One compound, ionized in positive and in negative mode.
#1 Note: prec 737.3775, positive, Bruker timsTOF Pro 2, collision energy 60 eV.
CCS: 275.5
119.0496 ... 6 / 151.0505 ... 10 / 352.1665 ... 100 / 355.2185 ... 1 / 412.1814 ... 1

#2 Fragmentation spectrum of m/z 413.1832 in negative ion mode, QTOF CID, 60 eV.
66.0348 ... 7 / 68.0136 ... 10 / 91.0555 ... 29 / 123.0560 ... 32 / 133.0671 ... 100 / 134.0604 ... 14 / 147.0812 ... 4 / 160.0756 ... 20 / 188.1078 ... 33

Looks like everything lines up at 368.1851 from 737.3775 as [2M+H]+, 368.1850 from 413.1832 as [M+HCOO]- neutral.
FORMULA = C20H24N4O3
FRAGMENTS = from the [2M+H]+ precursor, 352.1665 C20H22N3O3+, 151.0505 C7H7N2O2+, 119.0496 C8H7O+
SMILES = Cc1ccc(C(=O)NC2CCN(C(=O)c3cc(C(N)=O)cn3C)CC2)cc1
